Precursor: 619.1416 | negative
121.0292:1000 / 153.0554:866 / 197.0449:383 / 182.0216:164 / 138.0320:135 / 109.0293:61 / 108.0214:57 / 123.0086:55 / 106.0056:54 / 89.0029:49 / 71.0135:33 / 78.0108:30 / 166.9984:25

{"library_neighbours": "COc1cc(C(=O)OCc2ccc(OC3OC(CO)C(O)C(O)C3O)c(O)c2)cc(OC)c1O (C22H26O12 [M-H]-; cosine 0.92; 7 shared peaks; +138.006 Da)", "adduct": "[M+Cl]-", "candidate_formulas": "C26H32O15 (-3.3 ppm), C21H36Cl2F6O7 (-3.5 ppm), C17H37ClN6O10S2 (+3.6 ppm), C25H26FN8O6P (+4.3 ppm); 388 CHNOPSFCl formulas within 5 ppm", "formula": "C26H32O15", "fragments": "197.0449 C9H9O5-; 182.0216 C8H6O5-; 153.0554 C8H9O3-; 138.0320 C7H6O3-; 121.0292 C7H5O2-", "class": "Hydrolyzable tannins", "name": "Seguinoside F", "smiles": "COc1cc(C(=O)OCC2(O)COC(OC3C(Oc4ccc(O)cc4)OC(CO)C(O)C3O)C2O)cc(OC)c1O", "instrument": "Orbitrap ID-X", "collision_energy": "60% (normalized)"}
